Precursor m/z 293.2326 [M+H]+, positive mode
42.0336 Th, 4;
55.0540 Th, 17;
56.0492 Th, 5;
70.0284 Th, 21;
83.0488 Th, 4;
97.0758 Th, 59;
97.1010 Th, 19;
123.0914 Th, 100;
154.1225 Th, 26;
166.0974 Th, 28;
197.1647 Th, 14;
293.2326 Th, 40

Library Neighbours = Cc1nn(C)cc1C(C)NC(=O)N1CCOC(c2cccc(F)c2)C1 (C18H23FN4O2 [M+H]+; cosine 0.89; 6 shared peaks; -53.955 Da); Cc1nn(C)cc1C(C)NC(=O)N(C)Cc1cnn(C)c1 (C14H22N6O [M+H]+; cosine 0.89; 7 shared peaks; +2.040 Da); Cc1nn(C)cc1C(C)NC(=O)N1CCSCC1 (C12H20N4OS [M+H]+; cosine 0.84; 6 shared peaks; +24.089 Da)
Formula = C16H28N4O
Fragments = 197.1647 C11H21N2O+, 166.0974 C8H12N3O+, 154.1225 C9H16NO+, 123.0914 C7H11N2+, 97.1010 C7H13+, 97.0758 C5H9N2+, 70.0284 C3H4NO+, 55.0540 C4H7+
Smiles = Cc1c(C(C)NC(=O)N(C)CC2CCCCC2)cnn1C
Name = 1-(cyclohexylmethyl)-3-[1-(1,5-dimethyl-1H-pyrazol-4-yl)ethyl]-1-methylurea
Instrument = Orbitrap ID-X
Collision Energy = stepped or merged NCE 20/30/60
